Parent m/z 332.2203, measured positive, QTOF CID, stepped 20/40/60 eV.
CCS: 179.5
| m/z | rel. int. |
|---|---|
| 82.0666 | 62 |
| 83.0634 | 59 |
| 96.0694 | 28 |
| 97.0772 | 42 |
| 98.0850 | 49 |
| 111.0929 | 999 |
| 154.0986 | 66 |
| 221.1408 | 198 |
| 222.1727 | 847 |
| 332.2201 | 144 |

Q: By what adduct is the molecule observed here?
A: [M+H]+
Q: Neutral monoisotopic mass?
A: 331.2121
Q: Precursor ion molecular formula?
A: C16H26N7O+
Q: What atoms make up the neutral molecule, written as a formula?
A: C16H25N7O
Q: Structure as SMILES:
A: C1CN(C)C(c2nc(C3CC3)no2)CN1Cc1nnc(C)n1CC
